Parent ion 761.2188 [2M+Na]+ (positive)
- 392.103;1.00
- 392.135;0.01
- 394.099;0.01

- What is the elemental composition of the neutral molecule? C17H18F3N3OS
- Instrument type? Bruker timsTOF Pro 2
- Which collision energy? 20 eV
- CCS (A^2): 267.1
